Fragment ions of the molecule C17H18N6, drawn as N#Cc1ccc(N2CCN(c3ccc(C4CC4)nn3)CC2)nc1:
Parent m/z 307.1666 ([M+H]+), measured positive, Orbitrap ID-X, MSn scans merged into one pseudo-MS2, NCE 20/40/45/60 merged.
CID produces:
INTENSE [over 30%]	146.071; 162.102; 307.166
MODERATE [5 to 30%]	44.049; 76.018; 103.029; 119.060; 121.039; 160.087; 172.087
FAINT [up to 5%]	108.068; 135.091
